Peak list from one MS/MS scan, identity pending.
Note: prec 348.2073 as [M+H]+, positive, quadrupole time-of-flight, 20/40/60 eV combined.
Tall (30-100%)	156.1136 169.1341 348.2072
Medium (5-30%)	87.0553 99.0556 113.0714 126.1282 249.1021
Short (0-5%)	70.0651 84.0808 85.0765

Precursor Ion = C14H30N5O3S+
Formula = C14H29N5O3S
Smiles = CNS(=O)(=O)N1CCN(C(=O)NCCN2CCC(C)CC2)CC1
